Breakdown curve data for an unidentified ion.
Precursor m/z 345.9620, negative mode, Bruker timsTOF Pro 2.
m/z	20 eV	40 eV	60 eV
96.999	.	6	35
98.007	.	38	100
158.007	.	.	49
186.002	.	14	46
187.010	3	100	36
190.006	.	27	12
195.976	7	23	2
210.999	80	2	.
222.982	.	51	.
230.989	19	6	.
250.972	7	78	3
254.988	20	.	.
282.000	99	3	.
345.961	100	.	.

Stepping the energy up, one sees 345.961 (C12H9ClNO5S2-) lose its lead to 98.007 (C4H4NS-).
{"adduct": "[M-H]-", "fragments": "250.972 C10H5NO3S2-, 222.982 C7H8ClO4S-, 98.007 C4H4NS-, 96.999 C4H3NS-", "formula": "C12H10ClNO5S2", "smiles": "C(=O)(O)c1cc(Cl)c(S(=O)(=O)Nc2ccsc2)cc1OC"}
